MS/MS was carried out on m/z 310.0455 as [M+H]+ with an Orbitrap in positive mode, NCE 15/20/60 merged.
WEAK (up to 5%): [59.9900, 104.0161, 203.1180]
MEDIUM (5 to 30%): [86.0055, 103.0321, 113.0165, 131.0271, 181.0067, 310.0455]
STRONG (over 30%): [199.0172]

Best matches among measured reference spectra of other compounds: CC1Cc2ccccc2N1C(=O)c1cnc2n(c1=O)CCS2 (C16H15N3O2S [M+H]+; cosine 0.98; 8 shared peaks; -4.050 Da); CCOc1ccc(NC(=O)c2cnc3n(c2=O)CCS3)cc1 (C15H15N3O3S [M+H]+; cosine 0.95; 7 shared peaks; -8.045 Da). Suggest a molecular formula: C13H9F2N3O2S. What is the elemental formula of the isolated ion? C13H10F2N3O2S+. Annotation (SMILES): O=C(Nc1c(F)cccc1F)c1cnc2n(c1=O)CCS2.
